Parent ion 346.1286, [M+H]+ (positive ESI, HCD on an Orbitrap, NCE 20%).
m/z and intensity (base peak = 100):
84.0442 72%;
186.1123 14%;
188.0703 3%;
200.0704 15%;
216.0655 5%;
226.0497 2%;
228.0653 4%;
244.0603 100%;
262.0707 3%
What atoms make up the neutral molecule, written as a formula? C18H19NO6
Compound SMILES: CC1=C(C(=O)OCC2CCCO2)C2(O)C(=O)c3ccccc3C2(O)N1
